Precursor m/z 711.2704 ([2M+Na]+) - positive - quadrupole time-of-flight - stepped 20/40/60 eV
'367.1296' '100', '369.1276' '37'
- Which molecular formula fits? C18H21ClN4O
